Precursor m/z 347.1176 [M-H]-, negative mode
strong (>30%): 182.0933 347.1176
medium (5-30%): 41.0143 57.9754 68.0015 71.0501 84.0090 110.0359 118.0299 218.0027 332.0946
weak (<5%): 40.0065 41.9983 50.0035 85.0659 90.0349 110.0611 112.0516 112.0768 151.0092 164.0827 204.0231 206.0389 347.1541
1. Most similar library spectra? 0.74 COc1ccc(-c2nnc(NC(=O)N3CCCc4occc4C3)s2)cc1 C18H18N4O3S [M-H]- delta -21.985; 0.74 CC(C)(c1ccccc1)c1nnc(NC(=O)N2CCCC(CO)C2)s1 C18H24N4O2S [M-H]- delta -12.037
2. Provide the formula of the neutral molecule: C16H20N4O3S
3. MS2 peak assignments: 332.0946 C15H16N4O3S-, 84.0090 C3H2NO2-, 71.0501 C4H7O-, 68.0015 C2N2O-, 41.0143 CHN2-
4. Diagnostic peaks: 41.9983 = cyanate
5. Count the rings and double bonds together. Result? 9
6. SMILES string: OC1CN(C(=O)Nc2nnc(-c3ccc(OC)cc3)s2)CC1(C)C
7. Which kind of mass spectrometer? Orbitrap ID-X, MSn scans merged into one pseudo-MS2
8. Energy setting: stepped or merged NCE 20/40/45/60
